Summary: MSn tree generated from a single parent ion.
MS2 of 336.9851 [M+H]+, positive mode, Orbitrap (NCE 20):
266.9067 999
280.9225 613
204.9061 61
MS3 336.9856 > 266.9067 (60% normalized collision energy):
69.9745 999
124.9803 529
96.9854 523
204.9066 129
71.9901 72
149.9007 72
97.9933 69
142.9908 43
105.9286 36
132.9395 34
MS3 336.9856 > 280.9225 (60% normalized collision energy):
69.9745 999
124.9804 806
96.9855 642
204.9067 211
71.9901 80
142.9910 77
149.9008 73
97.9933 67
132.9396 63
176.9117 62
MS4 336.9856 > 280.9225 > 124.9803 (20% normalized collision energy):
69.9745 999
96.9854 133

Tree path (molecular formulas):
C10H14BrN2O4S+ -(C5H10)-> C5H4BrN2O4S+
C10H14BrN2O4S+ -(C4H8)-> C6H6BrN2O4S+ -(C2H5BrO3)-> C4HN2OS+
{"formula": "C10H13BrN2O4S", "smiles": "COC(=O)c1nc(NC(=O)OC(C)(C)C)sc1Br"}
